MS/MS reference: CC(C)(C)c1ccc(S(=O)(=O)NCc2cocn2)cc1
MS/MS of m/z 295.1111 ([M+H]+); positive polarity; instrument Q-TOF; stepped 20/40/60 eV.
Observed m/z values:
295.1116: 57 (C14H19N2O3S+) / 214.0902: 83 (C10H16NO2S+) / 197.0639: 100 (C10H13O2S+) / 161.1081: 22 / 133.1019: 50 (C10H13+) / 105.0707: 42 / 91.0549: 35 / 82.0296: 30 (C4H4NO+)
